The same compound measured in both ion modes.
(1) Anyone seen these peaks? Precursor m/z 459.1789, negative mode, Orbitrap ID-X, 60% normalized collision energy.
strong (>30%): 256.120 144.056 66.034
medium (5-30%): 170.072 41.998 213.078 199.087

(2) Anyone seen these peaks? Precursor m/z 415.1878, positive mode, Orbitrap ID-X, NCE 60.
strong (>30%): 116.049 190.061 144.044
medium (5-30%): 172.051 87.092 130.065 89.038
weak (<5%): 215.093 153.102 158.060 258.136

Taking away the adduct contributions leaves 414.1807 from 459.1789 as [M+HCOO]-, 414.1805 from 415.1878 as [M+H]+.
Anyone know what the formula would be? C23H22N6O2. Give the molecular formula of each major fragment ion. from the [M+HCOO]- precursor, 256.120 C13H14N5O-; 213.078 C11H9N4O-; 144.056 C8H6N3-; 66.034 C4H4N-; 41.998 CNO-. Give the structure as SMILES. O=C(Cc1c[nH]c2ccccc12)N1CCN(C(=O)c2cc(-c3ccncc3)n[nH]2)CC1. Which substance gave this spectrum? 2-(1H-INDOL-3-YL)-1-{4-[5-(PYRIDIN-4-YL)-1H-PYRAZOLE-3-CARBONYL]PIPERAZIN-1-YL}ETHAN-1-ONE.
